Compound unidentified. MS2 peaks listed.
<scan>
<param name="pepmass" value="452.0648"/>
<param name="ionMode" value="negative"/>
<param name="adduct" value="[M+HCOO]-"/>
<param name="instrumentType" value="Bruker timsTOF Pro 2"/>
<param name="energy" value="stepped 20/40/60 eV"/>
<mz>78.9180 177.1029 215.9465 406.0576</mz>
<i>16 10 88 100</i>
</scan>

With [M+HCOO]- as the ion type, we get M = 452.0648 - 44.9982 = 407.0666.
Allowing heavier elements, C18H19BrFN3O2 fits at +5.2 ppm (RDBE 10).
Explained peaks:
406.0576 C18H18BrFN3O2-, loss of formic acid from the adduct (CH2O2)
215.9465 C7H4BrFNO-, loss of C12H16N2O3
177.1029 C10H13N2O-, loss of C9H7BrFNO3
78.9180 Br-, loss of C19H20FN3O4; bromide
Here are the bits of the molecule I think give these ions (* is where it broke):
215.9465 *NC(=O)c1ccc(F)cc1Br
177.1029 *c1ccc(NC(=O)NC(C)C)cc1
The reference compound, CC(C)NC(=O)Nc1ccc(CNC(=O)c2ccc(F)cc2Br)cc1, has the formula C18H19BrFN3O2.
